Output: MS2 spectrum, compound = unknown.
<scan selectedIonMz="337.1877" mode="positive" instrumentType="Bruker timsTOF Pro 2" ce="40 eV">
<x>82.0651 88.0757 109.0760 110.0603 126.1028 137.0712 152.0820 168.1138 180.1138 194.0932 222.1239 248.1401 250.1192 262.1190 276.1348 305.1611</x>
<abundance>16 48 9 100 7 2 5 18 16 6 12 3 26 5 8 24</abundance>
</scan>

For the [M+H]+ case the neutral comes to 337.1877 - 1.0073 = 336.1804 Da.
Filtering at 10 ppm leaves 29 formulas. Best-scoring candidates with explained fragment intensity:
C16H24N4O4 +2.0 ppm, 100%
C14H26F2N4OS +2.6 ppm, 100%
C14H21FN8O -5.4 ppm, 100%
C16H24F4N2O -6.1 ppm, 100%
C12H20N10O2 +10.0 ppm, 100%
Although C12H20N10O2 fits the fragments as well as C16H24N4O4 does, the formula is C16H24N4O4 (+2.0 ppm, RDBE 7).
Assign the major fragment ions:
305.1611 C15H21N4O3+, loss of methanol (CH4O)
250.1192 C12H16N3O3+, loss of C4H9NO
180.1138 C9H14N3O+, loss of C7H11NO3
168.1138 C8H14N3O+, loss of C8H11NO3
110.0603 C6H8NO+, loss of C10H17N3O3
88.0757 C4H10NO+, loss of C12H15N3O3
82.0651 C5H8N+, loss of C11H17N3O4
Note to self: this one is COCCN1CC(C(=O)N2CCC(c3noc(C)n3)CC2)CC1=O, C16H24N4O4.
